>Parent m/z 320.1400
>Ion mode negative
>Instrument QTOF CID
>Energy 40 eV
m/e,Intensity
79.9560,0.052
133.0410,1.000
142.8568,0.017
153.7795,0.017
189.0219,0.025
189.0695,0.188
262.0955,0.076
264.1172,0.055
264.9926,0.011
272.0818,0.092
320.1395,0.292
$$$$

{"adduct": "[M-H]-", "candidate_formulas": "C19H19N3O2 (-1.4 ppm), C7H16F5N9 (+7.5 ppm), C11H20FN5O5 (+7.6 ppm); 33 CHNOPSFCl formulas within 10 ppm", "formula": "C19H19N3O2", "fragments": "272.0818 C17H10N3O-, 133.0410 C7H5N2O-", "smiles": "CCC(=O)Nc1cccc(NC(=O)c2cccc3c2ccn3C)c1"}
